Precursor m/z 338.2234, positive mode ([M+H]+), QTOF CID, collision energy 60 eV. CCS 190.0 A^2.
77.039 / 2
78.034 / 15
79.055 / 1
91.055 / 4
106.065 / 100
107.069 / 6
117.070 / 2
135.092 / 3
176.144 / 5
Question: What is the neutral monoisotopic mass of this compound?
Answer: 337.2154
Question: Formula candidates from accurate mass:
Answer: C21H27N3O (+2.1 ppm), C19H32NO2P (-2.8 ppm), C20H32ClNO (-3.3 ppm), C16H33FNO3P (-6.2 ppm), C15H32ClN3O3 (+8.6 ppm); 17 CHNOPSFCl formulas within 10 ppm
Question: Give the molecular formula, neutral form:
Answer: C21H27N3O
Question: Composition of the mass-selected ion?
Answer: C21H28N3O+
Question: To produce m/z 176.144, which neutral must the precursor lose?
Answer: C9H10N2O
Question: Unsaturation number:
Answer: 10
Question: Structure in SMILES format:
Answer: CC(NCC(=O)N1CCC(Cc2ccccc2)CC1)c1ccccn1
